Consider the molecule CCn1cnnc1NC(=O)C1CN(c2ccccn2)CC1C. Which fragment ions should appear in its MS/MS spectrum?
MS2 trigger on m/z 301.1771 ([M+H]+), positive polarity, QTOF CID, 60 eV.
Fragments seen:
78.0342; 100% / 85.0510; 38% / 107.0598; 50% / 119.0601; 34% / 144.0810; 45% / 145.0753; 42% / 146.0824; 32% / 171.0920; 78%
CCS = 174.7
